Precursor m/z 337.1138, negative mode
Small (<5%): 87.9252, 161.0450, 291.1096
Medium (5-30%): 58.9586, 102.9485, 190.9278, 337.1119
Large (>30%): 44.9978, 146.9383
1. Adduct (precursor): [M+HCOO]-
2. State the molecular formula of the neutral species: C12H20O8
3. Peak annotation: 161.0450 C6H9O5-, 44.9978 CHO2-
4. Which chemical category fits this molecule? Fatty acyl glycosides
5. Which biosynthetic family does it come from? Terpenoids > Monoterpenoids
6. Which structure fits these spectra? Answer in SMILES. CC1(C)COC(=O)C1OC1OC(CO)C(O)C(O)C1O
7. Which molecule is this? Pantoyl lactone glucoside
8. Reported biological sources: Lygodium japonicum
9. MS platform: Orbitrap ID-X
10. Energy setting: NCE 15/20/60 merged
